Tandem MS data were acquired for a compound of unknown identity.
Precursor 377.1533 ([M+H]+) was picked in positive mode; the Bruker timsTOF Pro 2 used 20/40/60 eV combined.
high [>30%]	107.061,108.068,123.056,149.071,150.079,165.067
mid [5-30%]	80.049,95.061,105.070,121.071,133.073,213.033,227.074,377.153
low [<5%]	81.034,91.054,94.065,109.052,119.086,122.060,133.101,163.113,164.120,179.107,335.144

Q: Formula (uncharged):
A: C19H24N2O4S
Q: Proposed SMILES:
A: COc1cc(C)c(C(C)C)cc1S(=O)(=O)Nc1ccc(NC(C)=O)cc1
